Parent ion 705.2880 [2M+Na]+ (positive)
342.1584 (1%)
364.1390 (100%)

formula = C17H19N5O3
fragments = 364.1390 C17H19N5NaO3+
instrument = Bruker timsTOF Pro 2
collision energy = 40 eV
ccs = 250.1
